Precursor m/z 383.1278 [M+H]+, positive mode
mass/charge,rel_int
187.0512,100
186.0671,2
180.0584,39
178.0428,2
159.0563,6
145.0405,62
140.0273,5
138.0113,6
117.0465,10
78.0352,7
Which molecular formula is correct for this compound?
C20H19ClN4O2
Assign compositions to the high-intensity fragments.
180.0584 C10H11ClN+; 145.0405 C8H5N2O+; 140.0273 C7H7ClN+; 138.0113 C7H5ClN+; 78.0352 C5H4N+
Detected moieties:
amide, aniline nitrogen, benzene ring, pyridine, pyrrolidine, aryl chloride
Give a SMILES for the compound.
Cc1onc(-c2ccccn2)c1C(=O)NC1CCN(c2cccc(Cl)c2)C1
Which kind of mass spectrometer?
Bruker timsTOF Pro 2
Which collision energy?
40 eV
Collision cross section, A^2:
191.8
